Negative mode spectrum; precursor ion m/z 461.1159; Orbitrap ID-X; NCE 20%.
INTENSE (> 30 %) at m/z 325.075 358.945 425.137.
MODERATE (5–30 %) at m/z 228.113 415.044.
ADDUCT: [M+Cl]-
NEUTRAL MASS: 426.1459
FORMULA: C22H23ClN4O3
GROUPS: amide, methoxy, aniline nitrogen, benzene ring, pyrimidine, aryl chloride
SMILES: COc1ccc(NC(=O)Cn2c(Nc3cc(C)cc(C)c3)nc(C)cc2=O)cc1Cl
